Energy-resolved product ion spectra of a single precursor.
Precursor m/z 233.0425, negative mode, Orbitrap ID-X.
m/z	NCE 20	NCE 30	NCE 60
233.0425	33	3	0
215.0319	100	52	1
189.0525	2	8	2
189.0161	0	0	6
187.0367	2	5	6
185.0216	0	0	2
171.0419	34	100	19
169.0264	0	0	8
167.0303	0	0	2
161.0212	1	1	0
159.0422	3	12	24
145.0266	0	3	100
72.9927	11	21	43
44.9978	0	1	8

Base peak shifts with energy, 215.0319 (C10H6F3O2-) first, then 145.0266 (C7H4F3-) at the top of the ramp.
Give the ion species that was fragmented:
[M-H]-
Peak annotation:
215.0319 C10H6F3O2-; 171.0419 C9H6F3-; 159.0422 C8H6F3-; 145.0266 C7H4F3-; 72.9927 C2HO3-
Elemental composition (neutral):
C10H9F3O3
Suggested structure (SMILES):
c1ccc(CC(O)C(=O)O)cc1C(F)(F)F
